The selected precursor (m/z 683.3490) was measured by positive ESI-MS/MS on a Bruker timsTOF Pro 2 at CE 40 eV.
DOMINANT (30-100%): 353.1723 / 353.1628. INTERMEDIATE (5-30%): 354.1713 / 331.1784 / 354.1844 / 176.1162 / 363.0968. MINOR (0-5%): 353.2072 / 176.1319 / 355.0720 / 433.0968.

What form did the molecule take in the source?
[2M+Na]+
What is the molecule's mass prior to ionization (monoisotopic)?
330.1804
Composition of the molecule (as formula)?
C16H22N6O2
In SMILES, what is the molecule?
CCc1cc(C(=O)N2CCOC(c3ccnc(N(C)C)n3)C2)[nH]n1
Library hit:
4-[4-(3-ethyl-1H-pyrazole-5-carbonyl)morpholin-2-yl]-N,N-dimethylpyrimidin-2-amine
